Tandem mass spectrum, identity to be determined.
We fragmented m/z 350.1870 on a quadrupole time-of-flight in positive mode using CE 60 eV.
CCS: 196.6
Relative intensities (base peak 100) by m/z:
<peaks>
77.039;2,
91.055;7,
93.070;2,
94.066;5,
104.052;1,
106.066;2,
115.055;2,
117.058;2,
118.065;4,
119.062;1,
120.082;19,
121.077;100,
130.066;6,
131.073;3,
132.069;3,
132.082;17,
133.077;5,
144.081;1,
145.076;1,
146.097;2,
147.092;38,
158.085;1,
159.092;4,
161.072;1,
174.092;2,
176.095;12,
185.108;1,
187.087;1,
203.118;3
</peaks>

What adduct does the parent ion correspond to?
[M+H]+
Monoisotopic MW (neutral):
349.1790
Molecular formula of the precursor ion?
C21H24N3O2+
Assign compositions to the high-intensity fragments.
176.095 C10H12N2O+; 147.092 C9H11N2+; 133.077 C8H9N2+; 132.082 C9H10N+; 130.066 C9H8N+; 121.077 C7H9N2+; 120.082 C8H10N+; 91.055 C7H7+
m/z 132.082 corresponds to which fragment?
C9H10N+
Precursor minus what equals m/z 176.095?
C11H12NO
Key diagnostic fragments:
91.055 = benzyl/tropylium
State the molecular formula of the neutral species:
C21H23N3O2
Ring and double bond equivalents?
12
Groups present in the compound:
lactam; aniline nitrogen; benzene ring
What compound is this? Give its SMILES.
Cc1ccc(N2CCC(Nc3ccc4c(c3)CCCC(=O)N4)C2=O)cc1
